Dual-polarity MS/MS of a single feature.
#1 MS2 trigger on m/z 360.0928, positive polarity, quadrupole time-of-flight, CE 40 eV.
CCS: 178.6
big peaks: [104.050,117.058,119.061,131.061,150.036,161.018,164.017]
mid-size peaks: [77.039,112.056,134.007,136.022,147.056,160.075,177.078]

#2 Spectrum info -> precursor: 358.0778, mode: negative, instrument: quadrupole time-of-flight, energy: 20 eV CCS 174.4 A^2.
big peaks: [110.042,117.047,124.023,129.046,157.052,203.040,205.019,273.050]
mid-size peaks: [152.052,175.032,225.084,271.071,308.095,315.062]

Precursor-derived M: 359.0855 from 360.0928 as [M+H]+; 359.0851 from 358.0778 as [M-H]-.
{"formula": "C16H14FN5O2S", "fragments": "from the [M+H]+ precursor, 150.036 C8H5FNO+; 136.022 C7H6NS+; 112.056 C6H7FN+; 104.050 C7H6N+; 77.039 C6H5+", "smiles": "O=C(CS(=O)Cc1nnnn1-c1ccccc1)Nc1cccc(F)c1"}
